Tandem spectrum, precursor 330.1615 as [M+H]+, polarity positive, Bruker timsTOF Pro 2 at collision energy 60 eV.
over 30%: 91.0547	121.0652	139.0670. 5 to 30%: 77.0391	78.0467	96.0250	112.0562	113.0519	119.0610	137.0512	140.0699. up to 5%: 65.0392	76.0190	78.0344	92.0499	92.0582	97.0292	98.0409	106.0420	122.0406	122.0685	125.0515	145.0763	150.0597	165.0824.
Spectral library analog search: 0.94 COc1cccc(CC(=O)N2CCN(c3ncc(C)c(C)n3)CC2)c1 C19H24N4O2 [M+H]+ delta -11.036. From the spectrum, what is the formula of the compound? C18H20FN3O2. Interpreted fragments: 139.0670 C7H8FN2+; 121.0652 C8H9O+; 113.0519 C5H6FN2+; 96.0250 C5H3FN+; 91.0547 C7H7+. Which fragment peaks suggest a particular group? 91.0547 = benzyl/tropylium, 77.0391 = phenyl. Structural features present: amide; methoxy; benzene ring; pyridine; piperazine; aryl fluoride. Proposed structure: COc1cccc(CC(=O)N2CCN(c3ncccc3F)CC2)c1.
